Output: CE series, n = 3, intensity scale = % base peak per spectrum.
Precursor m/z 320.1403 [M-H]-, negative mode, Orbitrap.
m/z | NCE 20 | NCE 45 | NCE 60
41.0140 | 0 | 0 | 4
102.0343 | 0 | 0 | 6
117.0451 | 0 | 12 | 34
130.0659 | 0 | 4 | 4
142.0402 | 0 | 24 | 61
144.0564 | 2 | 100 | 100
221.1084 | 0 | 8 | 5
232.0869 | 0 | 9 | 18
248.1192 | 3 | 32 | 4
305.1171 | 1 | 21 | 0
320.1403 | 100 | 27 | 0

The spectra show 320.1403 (C19H18N3O2-) as the strongest signal at low energy, with 144.0564 (C8H6N3-) taking its place at high energy.
MolecularFormula: C19H19N3O2
Connectivity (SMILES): CCOC(=O)c1nc(NC(C)c2ccccc2)c2ccccc2n1
